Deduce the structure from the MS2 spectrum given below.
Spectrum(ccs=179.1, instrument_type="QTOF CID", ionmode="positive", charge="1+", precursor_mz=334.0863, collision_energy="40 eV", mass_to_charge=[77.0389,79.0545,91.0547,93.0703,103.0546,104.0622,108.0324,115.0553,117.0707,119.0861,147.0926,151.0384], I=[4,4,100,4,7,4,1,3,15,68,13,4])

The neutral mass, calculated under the [M+H]+ assumption, is 334.0863 - 1.0073 = 333.0790 Da.
Mass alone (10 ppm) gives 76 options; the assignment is C15H15N3O4S, error +2.1 ppm, RDBE 10.
Proposed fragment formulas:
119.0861 C9H11+, loss of C6H5N3O4S
117.0707 C9H9+, loss of C6H7N3O4S
104.0622 C8H8+, loss of C7H8N3O4S
103.0546 C8H7+, loss of C7H9N3O4S
91.0547 C7H7+, loss of C8H9N3O4S; benzyl/tropylium
79.0545 C6H7+, loss of C9H9N3O4S
77.0389 C6H5+, loss of C9H11N3O4S; phenyl
Candidate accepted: CC(C)c1ccc(S(=O)(=O)Nc2nnc(-c3ccco3)o2)cc1, C15H15N3O4S.
